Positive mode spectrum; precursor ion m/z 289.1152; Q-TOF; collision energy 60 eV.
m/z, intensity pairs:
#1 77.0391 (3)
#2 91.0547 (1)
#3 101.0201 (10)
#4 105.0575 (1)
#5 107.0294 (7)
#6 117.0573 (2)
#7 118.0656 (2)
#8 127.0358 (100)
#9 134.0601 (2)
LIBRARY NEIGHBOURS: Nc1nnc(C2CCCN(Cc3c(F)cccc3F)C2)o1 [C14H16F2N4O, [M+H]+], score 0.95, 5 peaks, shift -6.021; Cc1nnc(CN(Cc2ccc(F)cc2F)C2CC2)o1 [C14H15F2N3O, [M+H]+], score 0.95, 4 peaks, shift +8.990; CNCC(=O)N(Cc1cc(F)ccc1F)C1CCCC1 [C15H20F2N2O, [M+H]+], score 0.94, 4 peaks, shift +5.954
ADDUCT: [M+H]+
CANDIDATE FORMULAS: C16H14F2N2O (+1.7 ppm), C9H22FN2O3PS (+2.2 ppm), C10H16N4O6 (+3.3 ppm), C12H21N2O2PS (+6.2 ppm); 36 CHNOPSFCl formulas within 10 ppm
FORMULA: C16H14F2N2O
SMILES: O=C1NCCc2ccc(NCc3c(F)cccc3F)cc21
